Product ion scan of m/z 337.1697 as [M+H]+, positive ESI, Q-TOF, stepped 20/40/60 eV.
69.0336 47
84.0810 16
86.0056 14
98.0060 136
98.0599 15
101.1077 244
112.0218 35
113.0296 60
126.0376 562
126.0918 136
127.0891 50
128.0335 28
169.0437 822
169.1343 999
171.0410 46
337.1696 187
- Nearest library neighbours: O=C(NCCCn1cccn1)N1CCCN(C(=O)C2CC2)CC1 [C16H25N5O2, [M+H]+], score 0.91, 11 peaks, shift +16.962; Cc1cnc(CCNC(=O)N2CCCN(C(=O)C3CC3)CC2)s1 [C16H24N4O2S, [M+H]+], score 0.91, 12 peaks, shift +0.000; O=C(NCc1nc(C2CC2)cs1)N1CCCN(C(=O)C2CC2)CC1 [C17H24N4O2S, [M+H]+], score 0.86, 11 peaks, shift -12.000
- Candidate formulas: C16H24N4O2S (+1.3 ppm), C13H25FN4O3S (-2.1 ppm), C21H21FN2O (-4.1 ppm), C9H24F3N6O2P (-7.8 ppm), C12H20N10S (+9.3 ppm); 42 CHNOPSFCl formulas within 10 ppm
- Empirical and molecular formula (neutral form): C16H24N4O2S
- The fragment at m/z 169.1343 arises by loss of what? C7H8N2OS
- Structure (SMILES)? CC(CNC(=O)N1CCCN(C(=O)C2CC2)CC1)c1nccs1
